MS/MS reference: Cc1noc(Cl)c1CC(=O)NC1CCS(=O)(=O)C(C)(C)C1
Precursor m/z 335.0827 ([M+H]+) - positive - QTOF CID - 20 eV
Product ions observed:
| Mass | I(rel) |
| ----- | ----- |
| 95.0864 | 1.00 |
| 335.0831 | 0.94 |
| 175.0289 | 0.41 |
| 213.0423 | 0.30 |
| 178.0903 | 0.26 |
| 161.0639 | 0.15 |
| 299.0625 | 0.06 |
| 213.0480 | 0.06 |
| 130.0064 | 0.05 |
| 111.0556 | 0.04 |
| 247.1250 | 0.03 |
| 122.0696 | 0.03 |
